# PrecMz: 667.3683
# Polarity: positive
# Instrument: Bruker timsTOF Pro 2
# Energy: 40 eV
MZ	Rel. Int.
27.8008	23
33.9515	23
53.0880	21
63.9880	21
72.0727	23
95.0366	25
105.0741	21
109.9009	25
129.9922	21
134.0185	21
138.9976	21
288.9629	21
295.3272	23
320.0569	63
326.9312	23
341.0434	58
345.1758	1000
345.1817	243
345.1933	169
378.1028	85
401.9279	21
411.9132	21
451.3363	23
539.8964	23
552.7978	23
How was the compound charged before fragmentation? [2M+Na]+
Formula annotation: C17H26N2O4
What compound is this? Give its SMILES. COc1ccc(OC(C)CNC(=O)N2CCCC(C)(O)C2)cc1
Compound: 3-hydroxy-N-[2-(4-methoxyphenoxy)propyl]-3-methylpiperidine-1-carboxamide
